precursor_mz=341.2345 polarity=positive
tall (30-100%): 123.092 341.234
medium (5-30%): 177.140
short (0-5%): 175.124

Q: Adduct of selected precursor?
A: [M+H]+
Q: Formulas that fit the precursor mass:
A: C18H33N2O2P (-2.2 ppm), C20H28N4O (+2.7 ppm), C16H33FO6 (+3.3 ppm), C19H32O5 (+6.6 ppm); 20 CHNOPSFCl formulas within 10 ppm
Q: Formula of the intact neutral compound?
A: C20H28N4O
Q: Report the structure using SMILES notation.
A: Cc1nn(C)c(C)c1CCC(=O)Nc1ccccc1N1CCCCC1
Q: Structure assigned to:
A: N-[2-(piperidin-1-yl)phenyl]-3-(1,3,5-trimethyl-1H-pyrazol-4-yl)propanamide
Q: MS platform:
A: Bruker timsTOF Pro 2
Q: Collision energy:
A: 20/40/60 eV combined
Q: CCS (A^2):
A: 180.4
